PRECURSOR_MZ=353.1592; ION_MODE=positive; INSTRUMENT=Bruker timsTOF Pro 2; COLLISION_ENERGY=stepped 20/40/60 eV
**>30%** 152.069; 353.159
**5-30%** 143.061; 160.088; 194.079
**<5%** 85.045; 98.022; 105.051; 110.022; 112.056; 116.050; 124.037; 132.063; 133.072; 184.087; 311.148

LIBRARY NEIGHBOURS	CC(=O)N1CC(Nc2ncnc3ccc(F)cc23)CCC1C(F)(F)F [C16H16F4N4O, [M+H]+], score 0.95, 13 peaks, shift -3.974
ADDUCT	[M+H]+
NEUTRAL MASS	352.1511
FORMULA	C17H19F3N4O
SMILES	CC(=O)N1CC(Nc2ncnc3cccc(C)c23)CCC1C(F)(F)F
